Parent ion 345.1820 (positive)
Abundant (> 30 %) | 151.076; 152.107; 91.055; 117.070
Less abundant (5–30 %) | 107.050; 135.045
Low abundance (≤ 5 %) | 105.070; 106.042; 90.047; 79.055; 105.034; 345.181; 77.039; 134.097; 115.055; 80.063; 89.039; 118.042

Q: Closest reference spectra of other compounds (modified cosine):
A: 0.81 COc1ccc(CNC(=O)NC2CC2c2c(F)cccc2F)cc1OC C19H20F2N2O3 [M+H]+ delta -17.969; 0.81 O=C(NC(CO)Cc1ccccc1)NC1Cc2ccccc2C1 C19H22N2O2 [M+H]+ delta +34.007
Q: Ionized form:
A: [M+H]+
Q: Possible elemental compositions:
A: C13H30Cl2N4O2 (+0.4 ppm), C14H27F3N2O2S (+0.6 ppm), C19H24N2O4 (+3.2 ppm), C15H30ClFO5 (-5.4 ppm), C13H29FN2O5S (-9.9 ppm); 52 CHNOPSFCl formulas within 10 ppm
Q: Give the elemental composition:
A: C19H24N2O4
Q: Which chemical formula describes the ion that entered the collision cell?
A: C19H25N2O4+
Q: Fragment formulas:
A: 152.107 C9H14NO+, 151.076 C9H11O2+, 135.045 C8H7O2+, 117.070 C9H9+, 107.050 C7H7O+, 106.042 C7H6O+, 105.070 C8H9+, 91.055 C7H7+
Q: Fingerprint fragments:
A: 107.050 = hydroxybenzyl; 91.055 = benzyl/tropylium; 77.039 = phenyl
Q: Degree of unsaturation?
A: 9
Q: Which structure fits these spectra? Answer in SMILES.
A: c1ccccc1CC(CO)NC(=O)NCc1ccc(OC)c(OC)c1
Q: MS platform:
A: Bruker timsTOF Pro 2
Q: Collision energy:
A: stepped 20/40/60 eV
Q: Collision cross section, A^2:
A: 182.4
